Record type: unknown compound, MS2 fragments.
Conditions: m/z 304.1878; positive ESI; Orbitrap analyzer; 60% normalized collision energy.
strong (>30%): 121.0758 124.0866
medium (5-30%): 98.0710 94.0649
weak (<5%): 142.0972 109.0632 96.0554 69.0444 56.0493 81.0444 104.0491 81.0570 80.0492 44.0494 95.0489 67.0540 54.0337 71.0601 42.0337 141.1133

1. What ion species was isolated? [M+H]+
2. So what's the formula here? C14H21N7O
3. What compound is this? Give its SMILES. CCc1nc(C(C)NC(=O)NC2CCCc3cn[nH]c32)n[nH]1
